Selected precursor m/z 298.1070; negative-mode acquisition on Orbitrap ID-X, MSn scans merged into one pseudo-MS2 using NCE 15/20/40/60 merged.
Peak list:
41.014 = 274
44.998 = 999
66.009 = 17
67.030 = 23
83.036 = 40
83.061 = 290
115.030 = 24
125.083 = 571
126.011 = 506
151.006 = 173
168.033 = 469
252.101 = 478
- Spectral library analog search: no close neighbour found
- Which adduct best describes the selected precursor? [M+HCOO]-
- Formulas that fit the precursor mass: C9H12FN7O (+0.2 ppm), C11H16ClN5 (-2.5 ppm), C8H19N3O4S (-3.3 ppm), C14H14F3N (+3.8 ppm); 10 CHNOPSFCl formulas within 5 ppm
- So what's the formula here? C11H16ClN5
- Calc. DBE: 6
- Class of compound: Organonitrogen compounds / Guanidines
- Output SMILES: CC(C)N=C(N)N=C(N)Nc1ccc(Cl)cc1
- What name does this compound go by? chlorguanide
